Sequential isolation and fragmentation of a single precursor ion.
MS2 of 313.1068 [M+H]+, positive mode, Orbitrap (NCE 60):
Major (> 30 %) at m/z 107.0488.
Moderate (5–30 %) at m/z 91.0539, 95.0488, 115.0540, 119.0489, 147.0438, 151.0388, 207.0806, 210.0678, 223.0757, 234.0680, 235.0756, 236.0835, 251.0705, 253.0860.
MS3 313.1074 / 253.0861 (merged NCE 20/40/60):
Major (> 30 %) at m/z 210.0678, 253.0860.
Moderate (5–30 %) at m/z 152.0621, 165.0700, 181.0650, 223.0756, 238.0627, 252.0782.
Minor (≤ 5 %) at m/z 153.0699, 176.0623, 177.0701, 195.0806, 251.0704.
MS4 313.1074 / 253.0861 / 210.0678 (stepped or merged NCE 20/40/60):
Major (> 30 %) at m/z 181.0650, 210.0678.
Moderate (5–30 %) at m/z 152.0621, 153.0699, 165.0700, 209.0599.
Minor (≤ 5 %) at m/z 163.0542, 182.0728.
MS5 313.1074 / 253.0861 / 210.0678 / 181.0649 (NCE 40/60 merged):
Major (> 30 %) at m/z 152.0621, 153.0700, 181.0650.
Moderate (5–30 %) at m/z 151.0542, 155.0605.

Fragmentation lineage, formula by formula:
C18H17O5+, minus C2H4O2 gives C16H13O3+, minus C2H3O gives C14H10O2+, minus CHO gives C13H9O+
{"formula": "C18H16O5", "name": "Puerol B", "smiles": "COc1ccc(C2=CC(=O)OC2Cc2ccc(O)cc2)c(O)c1"}
